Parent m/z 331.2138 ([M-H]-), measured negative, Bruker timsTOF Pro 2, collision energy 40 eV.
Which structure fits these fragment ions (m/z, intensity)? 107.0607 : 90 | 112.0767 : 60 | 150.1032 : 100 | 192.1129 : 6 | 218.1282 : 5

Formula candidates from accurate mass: C18H28N4O2 (-0.5 ppm), C17H32O6 (+3.6 ppm), C18H33FO2S (+7.7 ppm); 13 CHNOPSFCl formulas within 10 ppm. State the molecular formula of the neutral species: C18H28N4O2. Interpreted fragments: 218.1282 C12H16N3O-, 192.1129 C10H14N3O-, 150.1032 C8H12N3-, 112.0767 C6H10NO-, 107.0607 C6H7N2-. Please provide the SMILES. Cc1cccc(NCCNC(=O)CC(C)NC(=O)C2CCCC2)n1. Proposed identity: 3-(cyclopentylformamido)-N-{2-[(6-methylpyridin-2-yl)amino]ethyl}butanamide.
